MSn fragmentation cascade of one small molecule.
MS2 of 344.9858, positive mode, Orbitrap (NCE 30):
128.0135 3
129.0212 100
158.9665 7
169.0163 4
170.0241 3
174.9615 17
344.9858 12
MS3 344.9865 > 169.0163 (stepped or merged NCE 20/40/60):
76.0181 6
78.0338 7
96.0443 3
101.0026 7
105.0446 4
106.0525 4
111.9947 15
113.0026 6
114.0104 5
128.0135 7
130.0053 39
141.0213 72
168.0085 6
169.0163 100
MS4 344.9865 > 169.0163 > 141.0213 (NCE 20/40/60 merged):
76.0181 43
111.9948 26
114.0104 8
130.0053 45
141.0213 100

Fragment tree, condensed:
C13H11Cl2N2O3S+ -(C6H5ClO2S)-> C7H6ClN2O+ -(CO)-> C6H6ClN2+
Question: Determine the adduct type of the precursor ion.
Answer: [M+H]+
Question: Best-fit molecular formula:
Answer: C13H10Cl2N2O3S
Question: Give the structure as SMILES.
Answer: C(=O)(CS(=O)(=O)c1ccc(Cl)cc1)Nc1ccc(Cl)cn1
Question: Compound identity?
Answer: 2-[(4-chlorophenyl)sulfonyl]-N-(5-chloro-2-pyridinyl)acetamide
